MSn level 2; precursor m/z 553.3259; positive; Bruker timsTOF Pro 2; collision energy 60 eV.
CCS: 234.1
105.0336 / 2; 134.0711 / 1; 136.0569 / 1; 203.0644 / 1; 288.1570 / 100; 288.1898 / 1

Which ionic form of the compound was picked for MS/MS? [2M+Na]+
Which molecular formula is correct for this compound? C15H23NO3
Annotated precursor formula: C30H46N2NaO6+
Main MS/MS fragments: 288.1570 C15H23NNaO3+
Translate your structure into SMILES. O=C(O)CCC1CCCN(C(=O)C2C3CCCC32)C1
Identify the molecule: 3-(1-{bicyclo[3.1.0]hexane-6-carbonyl}piperidin-3-yl)propanoic acid
